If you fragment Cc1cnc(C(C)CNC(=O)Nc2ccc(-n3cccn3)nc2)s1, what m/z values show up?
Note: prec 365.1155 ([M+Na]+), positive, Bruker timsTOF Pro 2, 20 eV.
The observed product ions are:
124.036 12
179.060 14
179.065 13
209.043 100 C9H6N4NaO+
210.052 8 C9H7N4NaO+
365.114 28 C16H18N6NaOS+
CCS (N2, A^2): 194.9
